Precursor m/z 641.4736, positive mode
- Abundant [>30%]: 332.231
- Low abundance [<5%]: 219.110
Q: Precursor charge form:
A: [2M+Na]+
Q: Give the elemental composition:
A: C17H31N3O2
Q: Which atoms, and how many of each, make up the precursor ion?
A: C34H62N6NaO4+
Q: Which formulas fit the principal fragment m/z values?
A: 332.231 C17H31N3NaO2+
Q: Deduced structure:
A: CC(C)C(=O)N1CCC(NC(=O)N2CCCCCCC2)CC1
Q: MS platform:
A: Bruker timsTOF Pro 2
Q: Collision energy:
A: 20/40/60 eV combined
Q: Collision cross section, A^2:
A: 249.5
